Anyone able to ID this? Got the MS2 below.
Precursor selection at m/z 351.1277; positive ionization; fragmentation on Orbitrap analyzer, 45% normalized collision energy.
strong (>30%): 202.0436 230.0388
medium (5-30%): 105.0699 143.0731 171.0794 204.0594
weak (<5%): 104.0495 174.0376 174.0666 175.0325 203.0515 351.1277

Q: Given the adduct [M+H]+, what is the neutral mass? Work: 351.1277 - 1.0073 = 350.1204 Da.
Formula: C19H18N4OS, +0.8 ppm, RDBE 13 (one of 45 candidates at 5 ppm).
Subformula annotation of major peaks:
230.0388 C11H8N3OS+, loss of C8H11N
204.0594 C10H10N3S+, loss of C9H9NO
202.0436 C10H8N3S+, loss of C9H11NO
143.0731 C10H9N+, loss of C9H10N3OS
105.0699 C8H9+, loss of C11H10N4OS
104.0495 C7H6N+, loss of C12H13N3OS
Likely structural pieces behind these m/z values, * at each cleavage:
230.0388 *C(=O)CSc1ccc(-c2ccncc2)nn1
204.0594 *CSc1ccc(-c2ccncc2)nn1
202.0436 *CSc1ccc(-c2ccncc2)nn1
105.0699 *Cc1ccc(C)cc1
Spectrum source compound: Cc1ccc(CNC(=O)CSc2ccc(-c3ccncc3)nn2)cc1, C19H18N4OS.
